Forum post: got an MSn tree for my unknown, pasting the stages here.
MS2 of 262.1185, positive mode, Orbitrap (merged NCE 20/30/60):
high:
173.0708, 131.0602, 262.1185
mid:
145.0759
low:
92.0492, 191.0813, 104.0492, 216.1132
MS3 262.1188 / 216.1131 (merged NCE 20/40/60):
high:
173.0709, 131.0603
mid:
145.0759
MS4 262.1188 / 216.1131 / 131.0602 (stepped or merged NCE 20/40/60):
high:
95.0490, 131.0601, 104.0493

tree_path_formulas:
C13H16N3O3+, minus CH2O2 gives C12H14N3O+, minus C4H7NO gives C8H7N2+
ADDUCT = [M+H]+
FORMULA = C13H15N3O3
SMILES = CC(NC(=O)CCc1nc2ccccc2[nH]1)C(=O)O
